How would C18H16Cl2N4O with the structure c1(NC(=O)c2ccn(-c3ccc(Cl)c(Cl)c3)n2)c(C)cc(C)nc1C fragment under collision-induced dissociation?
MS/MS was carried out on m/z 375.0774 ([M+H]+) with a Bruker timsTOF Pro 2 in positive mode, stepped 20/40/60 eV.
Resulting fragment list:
mz,intensity
375.0787,100
357.0679,5
238.9784,7
212.9990,20
178.0303,3
176.0146,2
163.0876,64
151.0192,3
135.0927,8
Ion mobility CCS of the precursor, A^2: 195.5
